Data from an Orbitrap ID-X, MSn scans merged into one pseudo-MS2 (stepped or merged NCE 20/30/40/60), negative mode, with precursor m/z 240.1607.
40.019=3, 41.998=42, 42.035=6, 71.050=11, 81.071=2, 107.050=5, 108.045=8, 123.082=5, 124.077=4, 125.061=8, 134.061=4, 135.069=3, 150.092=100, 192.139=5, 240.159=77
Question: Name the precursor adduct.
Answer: [M-H]-
Question: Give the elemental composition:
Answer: C13H23NO3
Question: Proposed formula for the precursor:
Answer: C13H22NO3-
Question: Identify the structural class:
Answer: Fatty Acyls / Fatty amides
Question: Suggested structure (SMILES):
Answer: CC=CC=C(C)C(=O)NC(CO)C(C)(O)CC
